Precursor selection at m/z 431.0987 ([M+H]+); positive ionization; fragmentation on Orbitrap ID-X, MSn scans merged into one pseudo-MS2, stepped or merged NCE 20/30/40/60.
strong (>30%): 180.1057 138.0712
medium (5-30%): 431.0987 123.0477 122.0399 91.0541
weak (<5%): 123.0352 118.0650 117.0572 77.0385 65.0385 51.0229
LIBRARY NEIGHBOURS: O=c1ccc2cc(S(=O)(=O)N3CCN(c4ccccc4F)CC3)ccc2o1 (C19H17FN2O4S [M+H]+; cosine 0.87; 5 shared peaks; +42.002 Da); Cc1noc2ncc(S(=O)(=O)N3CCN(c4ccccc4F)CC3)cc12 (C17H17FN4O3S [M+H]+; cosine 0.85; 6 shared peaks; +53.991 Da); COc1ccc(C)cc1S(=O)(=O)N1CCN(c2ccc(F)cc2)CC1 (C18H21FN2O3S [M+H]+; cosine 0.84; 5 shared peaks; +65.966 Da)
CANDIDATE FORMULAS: C22H20ClFN2O2S (-0.9 ppm), C16H28Cl2N2O3S2 (-1.0 ppm), C16H15N8O5P (+2.6 ppm), C21H18O10 (+3.3 ppm), C16H23N4O4PS2 (+3.7 ppm); 148 CHNOPSFCl formulas within 5 ppm
FORMULA: C22H20ClFN2O2S
FRAGMENTS: 138.0712 C8H9FN+, 122.0399 C7H5FN+, 118.0650 C8H8N+, 117.0572 C8H7N+, 77.0385 C6H5+
RDBE: 13
GROUPS: aniline nitrogen; sulfonamide; benzene ring; piperazine; aryl fluoride; aryl chloride
SMILES: O=S(=O)(c1ccc(-c2ccc(Cl)cc2)cc1)N1CCN(c2ccccc2F)CC1
